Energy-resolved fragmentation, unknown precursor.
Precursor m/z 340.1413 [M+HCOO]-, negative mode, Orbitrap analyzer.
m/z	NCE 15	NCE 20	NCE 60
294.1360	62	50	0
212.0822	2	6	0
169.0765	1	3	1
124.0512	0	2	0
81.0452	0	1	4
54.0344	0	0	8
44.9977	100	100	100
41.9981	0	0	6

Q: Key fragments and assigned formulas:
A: 294.1360 C16H16N5O-
Q: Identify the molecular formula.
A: C16H17N5O
Q: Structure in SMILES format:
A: Cn1nccc1C(=O)NCCc1cnn(-c2ccccc2)c1
